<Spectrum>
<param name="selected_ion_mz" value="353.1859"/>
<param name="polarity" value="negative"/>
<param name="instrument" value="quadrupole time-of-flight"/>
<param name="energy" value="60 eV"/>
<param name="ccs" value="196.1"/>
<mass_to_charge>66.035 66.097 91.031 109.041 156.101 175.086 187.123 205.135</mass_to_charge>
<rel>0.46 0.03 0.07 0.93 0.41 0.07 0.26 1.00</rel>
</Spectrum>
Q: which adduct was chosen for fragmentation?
[M-H]-
Formula, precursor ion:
C21H25N2O3-
Annotate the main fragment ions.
205.135 C12H17N2O-, 109.041 C5H5N2O-, 66.035 C4H4N-
Neutral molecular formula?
C21H26N2O3
functional_groups:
carboxylic acid, amide, benzene ring, piperidine
Canonical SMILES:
O=C(O)CCC1CCCN(C(=O)c2cccn2CCc2ccccc2)C1
Q: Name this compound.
3-{1-[1-(2-phenylethyl)-1H-pyrrole-2-carbonyl]piperidin-3-yl}propanoic acid
